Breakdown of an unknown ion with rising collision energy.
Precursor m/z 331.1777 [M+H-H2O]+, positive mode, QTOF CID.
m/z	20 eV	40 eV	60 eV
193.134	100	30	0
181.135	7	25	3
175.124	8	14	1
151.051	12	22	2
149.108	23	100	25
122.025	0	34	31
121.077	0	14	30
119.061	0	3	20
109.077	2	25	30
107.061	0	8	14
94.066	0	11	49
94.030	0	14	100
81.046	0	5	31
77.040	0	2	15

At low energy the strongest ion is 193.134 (C11H17N2O+), but at high energy 94.030 (C5H4NO+) outgrows it.
Base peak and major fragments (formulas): 193.134 C11H17N2O+; 181.135 C10H17N2O+; 175.124 C11H15N2+; 151.051 C7H7N2O2+; 149.108 C9H13N2+; 122.025 C6H4NO2+; 121.077 C7H9N2+; 119.061 C7H7N2+. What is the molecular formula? C17H24N4O4. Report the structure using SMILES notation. Cn1ncc(C(=O)O)c1C(=O)N1CCCC(C(=O)N2CCCCC2)C1.
